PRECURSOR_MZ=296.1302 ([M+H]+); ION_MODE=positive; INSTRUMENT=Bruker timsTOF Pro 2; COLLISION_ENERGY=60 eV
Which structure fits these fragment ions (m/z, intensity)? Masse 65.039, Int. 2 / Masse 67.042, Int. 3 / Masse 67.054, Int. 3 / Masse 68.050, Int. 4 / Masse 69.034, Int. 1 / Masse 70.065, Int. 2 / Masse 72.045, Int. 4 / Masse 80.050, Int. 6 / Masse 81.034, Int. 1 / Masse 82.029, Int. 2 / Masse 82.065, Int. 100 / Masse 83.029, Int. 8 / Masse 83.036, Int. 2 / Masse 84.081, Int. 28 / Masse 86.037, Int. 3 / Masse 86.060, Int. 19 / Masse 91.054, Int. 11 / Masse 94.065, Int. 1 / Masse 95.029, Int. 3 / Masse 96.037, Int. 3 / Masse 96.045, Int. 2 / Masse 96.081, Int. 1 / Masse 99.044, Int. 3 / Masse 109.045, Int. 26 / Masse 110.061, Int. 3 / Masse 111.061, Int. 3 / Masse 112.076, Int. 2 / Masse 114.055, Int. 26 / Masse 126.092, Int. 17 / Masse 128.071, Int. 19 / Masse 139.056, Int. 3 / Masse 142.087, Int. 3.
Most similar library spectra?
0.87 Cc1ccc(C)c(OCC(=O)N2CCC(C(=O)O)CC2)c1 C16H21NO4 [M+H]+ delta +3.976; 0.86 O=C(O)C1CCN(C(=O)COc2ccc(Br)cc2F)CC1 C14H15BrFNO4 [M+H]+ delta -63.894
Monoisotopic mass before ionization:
295.1220
Which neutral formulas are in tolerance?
C16H14FN5 (-1.4 ppm), C10H22ClN5OS (-1.5 ppm), C15H18FNO4 (+3.2 ppm), C11H17N7OS (+4.7 ppm); 26 CHNOPSFCl formulas within 10 ppm
What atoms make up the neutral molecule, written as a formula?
C15H18FNO4
What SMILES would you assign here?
Cc1ccc(F)c(OCC(=O)N2CCC(C(=O)O)CC2)c1
